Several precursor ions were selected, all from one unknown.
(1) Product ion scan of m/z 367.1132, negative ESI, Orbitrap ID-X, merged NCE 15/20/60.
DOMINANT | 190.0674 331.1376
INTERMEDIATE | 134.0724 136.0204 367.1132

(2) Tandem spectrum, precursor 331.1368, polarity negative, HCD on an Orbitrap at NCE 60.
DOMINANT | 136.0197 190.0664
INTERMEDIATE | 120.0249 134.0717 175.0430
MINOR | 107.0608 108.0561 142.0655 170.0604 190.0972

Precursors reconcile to 332.1438 from 367.1132 as [M+Cl]-; 332.1441 from 331.1368 as [M-H]-.
1. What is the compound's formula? C17H18F2N4O
2. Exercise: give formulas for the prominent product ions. from the [M+Cl]- precursor, 331.1376 C17H17F2N4O-; 190.0674 C11H9FNO-; 136.0204 C7H3FNO-; 134.0724 C7H8N3-
3. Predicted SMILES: Cc1ccc(N2CCCC(C(=O)Nc3ccc(F)cc3F)C2)nn1
